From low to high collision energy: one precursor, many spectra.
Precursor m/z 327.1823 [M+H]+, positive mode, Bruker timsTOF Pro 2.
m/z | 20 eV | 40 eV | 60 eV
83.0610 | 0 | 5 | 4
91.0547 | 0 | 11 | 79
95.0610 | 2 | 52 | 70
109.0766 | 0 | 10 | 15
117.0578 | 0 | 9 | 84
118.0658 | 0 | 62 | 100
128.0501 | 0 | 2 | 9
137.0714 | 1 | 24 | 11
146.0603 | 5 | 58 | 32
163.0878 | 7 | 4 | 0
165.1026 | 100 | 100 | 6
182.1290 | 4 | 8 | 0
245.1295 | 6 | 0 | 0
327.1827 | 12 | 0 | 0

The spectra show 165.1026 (C9H13N2O+) as the strongest signal at low energy, with 118.0658 (C8H8N+) taking its place at high energy.
fragments	165.1026 C9H13N2O+, 146.0603 C9H8NO+, 137.0714 C7H9N2O+, 118.0658 C8H8N+, 117.0578 C8H7N+, 109.0766 C6H9N2+, 95.0610 C5H7N2+, 91.0547 C7H7+
formula	C18H22N4O2
smiles	Cn1cc(C2OCCCC2NC(=O)C2CC2c2cccnc2)cn1
